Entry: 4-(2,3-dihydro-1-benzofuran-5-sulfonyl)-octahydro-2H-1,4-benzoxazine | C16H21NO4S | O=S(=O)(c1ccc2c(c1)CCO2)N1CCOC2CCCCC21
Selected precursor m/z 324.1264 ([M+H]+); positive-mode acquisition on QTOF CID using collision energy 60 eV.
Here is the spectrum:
strong (>30%): 91.055 [C7H7+] 98.060 [C5H8NO+] 119.049 [C8H7O+]
medium (5-30%): 65.039 [C5H5+] 77.039 [C6H5+] 79.054 [C6H7+] 107.050 [C7H7O+] 135.045
Collision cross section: 170.3
